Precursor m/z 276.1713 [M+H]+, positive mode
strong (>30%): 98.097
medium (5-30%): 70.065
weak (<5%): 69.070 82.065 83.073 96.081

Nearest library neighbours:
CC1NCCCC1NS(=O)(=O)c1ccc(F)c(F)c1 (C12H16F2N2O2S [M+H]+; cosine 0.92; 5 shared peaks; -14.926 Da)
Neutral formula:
C15H21N3O2
Any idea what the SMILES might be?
CNC(=O)c1cccc(NC(=O)CN2CCCCC2)c1
MS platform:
Bruker timsTOF Pro 2
CE:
60 eV
Collision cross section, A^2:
170.3
